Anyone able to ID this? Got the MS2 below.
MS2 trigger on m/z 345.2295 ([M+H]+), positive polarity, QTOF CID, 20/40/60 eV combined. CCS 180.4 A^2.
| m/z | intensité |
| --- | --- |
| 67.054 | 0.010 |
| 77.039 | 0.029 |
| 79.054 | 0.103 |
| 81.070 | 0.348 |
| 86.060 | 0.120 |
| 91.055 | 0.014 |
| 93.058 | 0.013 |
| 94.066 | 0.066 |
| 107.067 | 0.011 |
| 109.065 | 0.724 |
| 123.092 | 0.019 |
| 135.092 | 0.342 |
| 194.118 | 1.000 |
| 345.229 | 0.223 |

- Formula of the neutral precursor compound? C19H28N4O2
- Propose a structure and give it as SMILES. Cn1nc(C2CC2)cc1CNC(=O)C1CCCCC1N1CCCC1=O
